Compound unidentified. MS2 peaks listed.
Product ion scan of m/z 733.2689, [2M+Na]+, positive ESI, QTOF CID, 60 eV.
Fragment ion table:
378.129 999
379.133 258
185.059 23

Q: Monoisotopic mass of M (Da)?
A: 355.1395
Q: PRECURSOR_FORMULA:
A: C36H40F6N2NaO6+
Q: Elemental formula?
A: C18H20F3NO3
Q: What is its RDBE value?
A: 8
Q: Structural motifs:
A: carboxylic acid, amide, benzene ring, piperidine, trifluoromethyl
Q: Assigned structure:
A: c1ccc(C2(C(=O)N3CC(C)CC(C(=O)O)C3)CC2)cc1C(F)(F)F
